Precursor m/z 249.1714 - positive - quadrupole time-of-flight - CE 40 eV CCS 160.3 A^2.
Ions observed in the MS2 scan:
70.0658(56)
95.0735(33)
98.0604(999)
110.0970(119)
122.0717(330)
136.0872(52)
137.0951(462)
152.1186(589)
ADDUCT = [M+H]+
FORMULA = C13H20N4O
NAME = 4-[(4-tert-butylpyrimidin-2-yl)amino]-1-methylpyrrolidin-2-one
SMILES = CN1CC(Nc2nccc(C(C)(C)C)n2)CC1=O
